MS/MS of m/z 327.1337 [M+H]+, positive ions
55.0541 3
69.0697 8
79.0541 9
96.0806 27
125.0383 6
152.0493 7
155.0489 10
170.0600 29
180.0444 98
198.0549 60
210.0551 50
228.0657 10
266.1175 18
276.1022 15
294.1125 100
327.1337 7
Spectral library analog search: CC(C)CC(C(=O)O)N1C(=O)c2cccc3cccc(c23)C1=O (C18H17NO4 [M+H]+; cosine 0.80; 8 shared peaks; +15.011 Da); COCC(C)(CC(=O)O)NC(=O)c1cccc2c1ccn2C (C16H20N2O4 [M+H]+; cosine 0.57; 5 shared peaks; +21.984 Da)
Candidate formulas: C18H18N2O4 (-0.7 ppm), C12H19N6O3P (+2.4 ppm), C8H20Cl2N10 (+4.5 ppm), C18H21ClF2O (+4.7 ppm); 27 CHNOPSFCl formulas within 5 ppm
MolecularFormula: C18H18N2O4
PRECURSOR_FORMULA: C18H19N2O4+
Assign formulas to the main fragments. 294.1125 C18H16NO3+; 210.0551 C13H8NO2+; 198.0549 C12H8NO2+; 180.0444 C12H6NO+; 170.0600 C11H8NO+
From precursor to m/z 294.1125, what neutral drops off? H3NO
Best-matching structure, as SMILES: C(CCCN1C(=O)c2cccc3cccc(c23)C1=O)CC(=O)NO
Name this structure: scriptaid
Instrument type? Orbitrap ID-X, MSn scans merged into one pseudo-MS2
CE: stepped or merged NCE 15/20/40/60
